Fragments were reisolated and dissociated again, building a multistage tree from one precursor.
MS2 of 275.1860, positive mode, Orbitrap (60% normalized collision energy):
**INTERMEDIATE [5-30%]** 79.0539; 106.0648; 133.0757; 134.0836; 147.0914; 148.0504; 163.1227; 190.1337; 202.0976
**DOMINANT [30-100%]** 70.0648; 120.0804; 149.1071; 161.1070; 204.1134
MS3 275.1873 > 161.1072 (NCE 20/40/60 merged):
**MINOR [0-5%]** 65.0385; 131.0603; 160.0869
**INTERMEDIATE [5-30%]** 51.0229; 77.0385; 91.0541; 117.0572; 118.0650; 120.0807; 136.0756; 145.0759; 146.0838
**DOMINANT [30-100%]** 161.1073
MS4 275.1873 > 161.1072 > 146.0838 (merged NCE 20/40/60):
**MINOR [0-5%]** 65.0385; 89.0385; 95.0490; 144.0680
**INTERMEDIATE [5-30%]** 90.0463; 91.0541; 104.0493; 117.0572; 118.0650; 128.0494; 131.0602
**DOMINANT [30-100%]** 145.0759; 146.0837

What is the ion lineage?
C15H23N4O+ -(C5H10N2O)-> C10H13N2+ -(CH3)-> C9H10N2+
{"adduct": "[M+H]+", "formula": "C15H22N4O", "smiles": "C=CCNC(=O)CN1CCc2ccnc(N(C)C)c2C1"}
